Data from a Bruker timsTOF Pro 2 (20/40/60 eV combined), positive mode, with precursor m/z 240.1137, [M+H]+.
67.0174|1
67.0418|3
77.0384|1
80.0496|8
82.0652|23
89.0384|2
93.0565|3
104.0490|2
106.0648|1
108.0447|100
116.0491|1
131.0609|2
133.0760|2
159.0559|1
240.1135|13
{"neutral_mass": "239.1059", "formula": "C14H13N3O", "rdbe": "10", "groups": "amide; nitrile; benzene ring", "smiles": "Cc1[nH]ccc1C(=O)Nc1ccc(CC#N)cc1", "name": "N-[4-(cyanomethyl)phenyl]-2-methyl-1H-pyrrole-3-carboxamide"}
